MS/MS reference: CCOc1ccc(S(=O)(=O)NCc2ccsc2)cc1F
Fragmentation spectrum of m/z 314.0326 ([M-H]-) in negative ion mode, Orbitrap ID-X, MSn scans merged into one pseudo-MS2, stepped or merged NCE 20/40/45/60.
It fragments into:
"mz","rel. int."
"314.033","999"
"221.032","289"
"220.024","867"
"218.029","293"
"173.968","159"
"125.028","398"
"111.025","477"
"64.970","645"
